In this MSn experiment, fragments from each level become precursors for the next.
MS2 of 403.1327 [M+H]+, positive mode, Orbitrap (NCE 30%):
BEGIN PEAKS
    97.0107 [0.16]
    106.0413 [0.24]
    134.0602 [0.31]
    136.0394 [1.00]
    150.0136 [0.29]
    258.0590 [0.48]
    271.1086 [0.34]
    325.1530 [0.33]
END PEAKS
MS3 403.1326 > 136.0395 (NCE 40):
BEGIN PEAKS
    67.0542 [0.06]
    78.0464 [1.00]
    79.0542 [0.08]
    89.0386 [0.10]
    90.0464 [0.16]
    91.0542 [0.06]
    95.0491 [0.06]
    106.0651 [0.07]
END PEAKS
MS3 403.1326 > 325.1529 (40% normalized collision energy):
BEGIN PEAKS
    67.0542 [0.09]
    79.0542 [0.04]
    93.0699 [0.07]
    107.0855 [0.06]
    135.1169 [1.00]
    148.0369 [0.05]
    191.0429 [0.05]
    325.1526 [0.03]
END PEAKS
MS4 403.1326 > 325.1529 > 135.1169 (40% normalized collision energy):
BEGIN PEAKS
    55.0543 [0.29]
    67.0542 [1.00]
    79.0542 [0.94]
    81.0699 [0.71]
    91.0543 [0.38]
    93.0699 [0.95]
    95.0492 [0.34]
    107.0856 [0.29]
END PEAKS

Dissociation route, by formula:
C20H23N2O5S+ -(C13H17NO3S)-> C7H6NO2+
C20H23N2O5S+ -(CH2O2S)-> C19H21N2O3+
{"formula": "C20H22N2O5S", "smiles": "CCOC(=O)C1CSC(Cc2ccc(OCc3ccc([N+](=O)[O-])cc3)cc2)N1"}
